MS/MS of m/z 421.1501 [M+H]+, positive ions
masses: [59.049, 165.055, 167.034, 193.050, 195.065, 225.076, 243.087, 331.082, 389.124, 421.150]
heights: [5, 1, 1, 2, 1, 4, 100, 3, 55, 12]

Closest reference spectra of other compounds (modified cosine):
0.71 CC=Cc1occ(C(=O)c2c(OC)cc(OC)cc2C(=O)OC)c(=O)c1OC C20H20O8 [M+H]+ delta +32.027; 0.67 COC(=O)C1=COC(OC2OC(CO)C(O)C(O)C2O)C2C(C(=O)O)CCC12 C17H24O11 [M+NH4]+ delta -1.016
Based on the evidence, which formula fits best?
C21H24O9
Label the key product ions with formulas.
389.124 C20H21O8+; 225.076 C11H13O5+; 59.049 C3H7O+
What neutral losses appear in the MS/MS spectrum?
CH4O (methanol) to 389.124
Assigned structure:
COC(=O)c1cc(OC)cc(OC)c1C(=O)c1coc(CC(C)OC)c(OC)c1=O
Instrument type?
Orbitrap ID-X
Energy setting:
20% (normalized)
